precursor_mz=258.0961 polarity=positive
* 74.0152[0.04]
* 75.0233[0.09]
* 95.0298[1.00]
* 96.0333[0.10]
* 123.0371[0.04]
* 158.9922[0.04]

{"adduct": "[M+H-NH3]+", "formula": "C12H19FN2O2S", "fragments": "95.0298 C6H4F+, 75.0233 C6H3+, 74.0152 C6H2+", "smiles": "CCC(N)(CC)CNS(=O)(=O)c1cccc(F)c1", "instrument": "Bruker timsTOF Pro 2", "collision_energy": "40 eV", "ccs": "154.8"}
